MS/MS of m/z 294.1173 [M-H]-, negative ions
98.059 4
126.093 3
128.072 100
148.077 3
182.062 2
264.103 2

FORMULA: C15H21NO3S
FRAGMENTS: 128.072 C6H10NO2-; 126.093 C7H12NO-; 98.059 C5H8NO-
GROUPS: carboxylic acid; amide; pyrrolidine; thiophene
SMILES: Cc1ccc(CCCC(=O)N2CCC(C)(C(=O)O)C2)s1
INSTRUMENT: Bruker timsTOF Pro 2
COLLISION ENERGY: 40 eV
CCS: 185.9
